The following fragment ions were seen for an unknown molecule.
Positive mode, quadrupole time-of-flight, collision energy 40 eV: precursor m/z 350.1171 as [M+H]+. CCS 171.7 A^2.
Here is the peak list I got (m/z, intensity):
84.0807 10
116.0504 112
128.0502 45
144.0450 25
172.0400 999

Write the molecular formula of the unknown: C16H19N3O4S. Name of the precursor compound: N-[1-(2-oxo-1,2-dihydroquinoline-3-carbonyl)piperidin-3-yl]methanesulfonamide. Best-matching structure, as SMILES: CS(=O)(=O)NC1CCCN(C(=O)c2cc3ccccc3[nH]c2=O)C1.
